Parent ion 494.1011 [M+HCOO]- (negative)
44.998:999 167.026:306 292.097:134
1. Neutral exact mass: 449.1030
2. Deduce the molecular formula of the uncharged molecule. C25H20ClNO5
3. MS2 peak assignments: 292.097 C18H14NO3-; 44.998 CHO2-
4. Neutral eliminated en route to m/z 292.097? C8H7ClO4
5. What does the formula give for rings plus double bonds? 16
6. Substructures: lactam; ketone; alcohol; benzene ring; aryl chloride
7. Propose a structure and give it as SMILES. CC(C(=O)c1ccc(Cl)cc1)C1(O)C(=O)N(Cc2ccc3c(c2)OCO3)c2ccccc21
8. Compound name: 1-(1,3-benzodioxol-5-ylmethyl)-3-[2-(4-chlorophenyl)-1-methyl-2-oxoethyl]-3-hydroxy-1,3-dihydro-2H-indol-2-one
9. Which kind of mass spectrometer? Orbitrap ID-X
10. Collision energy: 20% (normalized)
